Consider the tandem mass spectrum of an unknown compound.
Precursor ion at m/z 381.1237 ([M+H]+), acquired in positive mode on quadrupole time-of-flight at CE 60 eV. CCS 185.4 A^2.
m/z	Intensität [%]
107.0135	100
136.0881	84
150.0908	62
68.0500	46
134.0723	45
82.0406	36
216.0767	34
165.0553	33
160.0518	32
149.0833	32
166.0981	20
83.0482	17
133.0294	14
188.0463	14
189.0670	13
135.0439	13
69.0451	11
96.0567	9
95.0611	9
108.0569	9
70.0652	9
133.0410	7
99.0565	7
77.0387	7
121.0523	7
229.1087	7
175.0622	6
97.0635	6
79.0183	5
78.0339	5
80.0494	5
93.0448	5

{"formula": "C16H20N4O5S", "smiles": "O1CCOc2c1cccc2S(=O)(=O)NC1CCCn2nc(COC)nc21"}
